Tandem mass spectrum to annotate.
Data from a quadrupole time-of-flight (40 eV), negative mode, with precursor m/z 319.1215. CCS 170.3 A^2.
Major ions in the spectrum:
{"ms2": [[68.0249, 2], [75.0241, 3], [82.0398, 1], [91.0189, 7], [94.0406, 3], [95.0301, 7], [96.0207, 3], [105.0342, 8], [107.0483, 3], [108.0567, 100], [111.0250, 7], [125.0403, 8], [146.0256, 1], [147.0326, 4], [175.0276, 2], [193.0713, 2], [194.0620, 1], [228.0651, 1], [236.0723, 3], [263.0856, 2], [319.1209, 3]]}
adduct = [M-H]-
neutral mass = 320.1285
precursor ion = C15H16FN4O3-
fragments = 125.0403 C7H6FO-; 108.0567 C5H6N3-; 105.0342 C7H5O-; 95.0301 C6H4F-; 91.0189 C6H3O-
formula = C15H17FN4O3
groups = amide, methoxy, benzene ring, aryl fluoride
smiles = COc1cccc(C(=O)NCC2CCC(c3ncn[nH]3)O2)c1F
